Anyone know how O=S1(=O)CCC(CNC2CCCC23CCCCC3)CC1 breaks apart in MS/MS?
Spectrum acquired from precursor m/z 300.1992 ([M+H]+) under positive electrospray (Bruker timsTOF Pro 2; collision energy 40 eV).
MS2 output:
big peaks [> 30 %]: 81.070 [C6H9+] 95.086 [C7H11+] 147.048 [C6H11O2S+]
mid-size peaks [5–30 %]: 67.054 [C5H7+] 79.055 [C6H7+] 137.133 [C10H17+] 164.075 [C6H14NO2S+]
small peaks [≤ 5 %]: 77.039 [C6H5+] 93.071 [C7H9+] 149.045
CCS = 172.7
